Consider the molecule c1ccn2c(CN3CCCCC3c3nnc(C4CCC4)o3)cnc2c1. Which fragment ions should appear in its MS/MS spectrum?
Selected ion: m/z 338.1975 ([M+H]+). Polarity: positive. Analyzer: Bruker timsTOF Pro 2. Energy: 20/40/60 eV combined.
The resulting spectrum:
78.0346	3
119.0609	4	C7H7N2+
131.0611	100	C8H7N2+
139.0871	9	C7H11N2O+
220.1450	9	C12H18N3O+
338.1984	4	C19H24N5O+
